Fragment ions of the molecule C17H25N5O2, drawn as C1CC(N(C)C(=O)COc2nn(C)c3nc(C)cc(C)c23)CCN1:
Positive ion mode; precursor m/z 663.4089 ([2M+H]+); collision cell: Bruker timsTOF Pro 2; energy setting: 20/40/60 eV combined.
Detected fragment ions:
84.082 / 2
155.118 / 7
190.098 / 22
218.093 / 58
249.134 / 8
314.198 / 3
332.209 / 100
